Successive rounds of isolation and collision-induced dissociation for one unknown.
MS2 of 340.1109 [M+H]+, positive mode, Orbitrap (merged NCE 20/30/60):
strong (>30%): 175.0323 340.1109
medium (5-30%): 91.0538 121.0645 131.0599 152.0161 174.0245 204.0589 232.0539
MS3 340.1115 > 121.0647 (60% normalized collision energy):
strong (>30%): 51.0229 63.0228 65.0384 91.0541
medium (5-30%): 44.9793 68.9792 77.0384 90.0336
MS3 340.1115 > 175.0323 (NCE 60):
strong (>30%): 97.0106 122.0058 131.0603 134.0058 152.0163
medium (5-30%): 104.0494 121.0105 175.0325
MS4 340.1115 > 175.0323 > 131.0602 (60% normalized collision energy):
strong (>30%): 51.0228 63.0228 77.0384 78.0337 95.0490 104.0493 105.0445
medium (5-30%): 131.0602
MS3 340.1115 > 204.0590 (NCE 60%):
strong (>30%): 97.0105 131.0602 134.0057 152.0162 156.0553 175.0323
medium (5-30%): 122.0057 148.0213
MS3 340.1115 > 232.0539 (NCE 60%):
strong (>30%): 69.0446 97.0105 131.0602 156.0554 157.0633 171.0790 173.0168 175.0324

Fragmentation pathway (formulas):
C18H18N3O2S+ -(C10H9N3OS)-> C8H9O+
C18H18N3O2S+ -(C9H11NO2)-> C9H7N2S+ -(CS)-> C8H7N2+
C18H18N3O2S+ -(C8H8O2)-> C10H10N3S+
C18H18N3O2S+ -(C7H8O)-> C11H10N3OS+
Question: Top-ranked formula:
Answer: C18H17N3O2S
Question: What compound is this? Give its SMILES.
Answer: Cc1ccccc1OCC(=O)NCc1nccnc1-c1ccsc1
